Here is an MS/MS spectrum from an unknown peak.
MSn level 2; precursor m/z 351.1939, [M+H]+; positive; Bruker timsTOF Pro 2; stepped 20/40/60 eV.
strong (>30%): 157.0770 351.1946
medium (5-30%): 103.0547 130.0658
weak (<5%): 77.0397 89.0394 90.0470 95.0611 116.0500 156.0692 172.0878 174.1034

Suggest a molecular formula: C19H22N6O
SMILES: Cn1nccc1C1NC(=O)CCC1NCc1ccc(-n2ccnc2)cc1
